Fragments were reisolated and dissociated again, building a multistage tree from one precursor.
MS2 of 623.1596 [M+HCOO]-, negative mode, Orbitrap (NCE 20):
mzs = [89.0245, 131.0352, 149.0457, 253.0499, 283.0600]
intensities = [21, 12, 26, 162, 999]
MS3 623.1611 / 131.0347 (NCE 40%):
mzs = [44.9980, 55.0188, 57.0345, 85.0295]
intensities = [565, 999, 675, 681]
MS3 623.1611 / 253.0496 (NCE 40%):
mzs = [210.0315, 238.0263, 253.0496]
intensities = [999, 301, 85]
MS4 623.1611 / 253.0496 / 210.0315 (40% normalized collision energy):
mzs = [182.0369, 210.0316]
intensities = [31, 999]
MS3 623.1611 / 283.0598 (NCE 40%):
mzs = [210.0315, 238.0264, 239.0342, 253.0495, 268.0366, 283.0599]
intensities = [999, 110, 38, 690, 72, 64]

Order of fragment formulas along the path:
C28H31O16-, minus C23H24O12 gives C5H7O4-
C28H31O16-, minus C13H22O12 gives C15H9O4-, minus C2H3O gives C13H6O3-
C28H31O16-, minus C12H20O11 gives C16H11O5-
{"formula": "C27H30O14", "class": "Anthracenes / Anthraquinones", "smiles": "COc1c(CO)c(OC2OC(COC3OCC(O)C(O)C3O)C(O)C(O)C2O)cc2c1C(=O)c1ccccc1C2=O", "name": "damnacanthol-3-O-beta-primeveroside"}
